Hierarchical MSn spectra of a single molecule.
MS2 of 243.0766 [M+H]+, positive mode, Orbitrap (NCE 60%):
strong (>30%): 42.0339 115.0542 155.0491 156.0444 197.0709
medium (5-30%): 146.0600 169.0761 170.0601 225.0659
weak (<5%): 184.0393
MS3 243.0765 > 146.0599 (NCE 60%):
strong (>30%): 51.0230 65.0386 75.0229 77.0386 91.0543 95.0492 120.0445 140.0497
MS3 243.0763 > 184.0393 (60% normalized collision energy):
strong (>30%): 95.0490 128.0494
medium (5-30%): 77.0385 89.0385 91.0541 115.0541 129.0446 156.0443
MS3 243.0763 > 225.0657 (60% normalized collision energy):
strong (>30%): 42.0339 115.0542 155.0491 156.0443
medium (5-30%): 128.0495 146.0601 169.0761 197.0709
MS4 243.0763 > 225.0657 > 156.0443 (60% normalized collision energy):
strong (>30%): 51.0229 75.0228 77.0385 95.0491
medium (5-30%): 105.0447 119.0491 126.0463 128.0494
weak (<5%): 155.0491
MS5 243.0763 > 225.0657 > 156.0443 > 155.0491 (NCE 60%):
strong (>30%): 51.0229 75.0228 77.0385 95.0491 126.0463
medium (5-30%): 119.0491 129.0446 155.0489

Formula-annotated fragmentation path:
C13H11N2O3+ -(C2H5NO)-> C11H6NO2+
C13H11N2O3+ -(H2O)-> C13H9N2O2+
{"formula": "C13H10N2O3", "smiles": "Cn1cc(C(=O)O)c(-c2coc3ccccc23)n1", "name": "3-(1-benzofuran-3-yl)-1-methyl-1H-pyrazole-4-carboxylic acid"}
